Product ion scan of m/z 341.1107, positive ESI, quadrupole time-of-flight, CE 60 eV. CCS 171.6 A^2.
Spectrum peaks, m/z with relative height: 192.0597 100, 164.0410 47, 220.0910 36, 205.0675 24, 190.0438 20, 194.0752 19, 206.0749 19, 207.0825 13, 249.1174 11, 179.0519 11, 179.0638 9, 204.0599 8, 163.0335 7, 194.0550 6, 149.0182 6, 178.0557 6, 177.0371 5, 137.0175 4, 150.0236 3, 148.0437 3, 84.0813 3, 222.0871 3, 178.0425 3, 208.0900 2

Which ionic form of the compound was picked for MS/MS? [M+H]+
What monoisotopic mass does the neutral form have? 340.1028
Which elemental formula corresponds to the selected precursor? C14H21N4O2S2+
List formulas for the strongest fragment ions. 220.0910 C11H14N3S+, 192.0597 C9H10N3S+, 164.0410 C8H8N2S+
Any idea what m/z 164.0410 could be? C8H8N2S+
Which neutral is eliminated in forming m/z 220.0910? C3H7NO2S
Write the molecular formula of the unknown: C14H20N4O2S2
double_bond_equivalents: 7
Present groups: aniline nitrogen; sulfonamide; thiophene; pyrimidine
Structure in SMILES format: CCc1cc2c(N(C)CCN3CCCS3(=O)=O)ncnc2s1
Substance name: 2-[2-({6-ethylthieno[2,3-d]pyrimidin-4-yl}(methyl)amino)ethyl]-1lambda6,2-thiazolidine-1,1-dione
